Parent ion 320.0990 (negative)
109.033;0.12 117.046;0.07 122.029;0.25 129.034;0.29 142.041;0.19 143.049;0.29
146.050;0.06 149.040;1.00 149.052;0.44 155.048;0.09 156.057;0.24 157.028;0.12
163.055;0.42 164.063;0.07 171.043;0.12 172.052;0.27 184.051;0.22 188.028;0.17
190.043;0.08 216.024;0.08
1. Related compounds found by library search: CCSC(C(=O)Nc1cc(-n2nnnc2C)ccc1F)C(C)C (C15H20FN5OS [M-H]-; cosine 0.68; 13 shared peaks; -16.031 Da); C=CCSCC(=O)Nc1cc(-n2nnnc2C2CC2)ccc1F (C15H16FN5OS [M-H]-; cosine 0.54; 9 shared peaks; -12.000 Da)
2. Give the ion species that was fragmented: [M-H]-
3. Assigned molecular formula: C14H16FN5OS
4. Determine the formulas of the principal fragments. 142.041 C8H4N3-; 109.033 C6H4FN-
5. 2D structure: c1(-n2nnnc2C)ccc(F)c(NC(=O)CSCC(=C)C)c1
6. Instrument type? Bruker timsTOF Pro 2
7. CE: 60 eV
8. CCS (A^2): 174.3
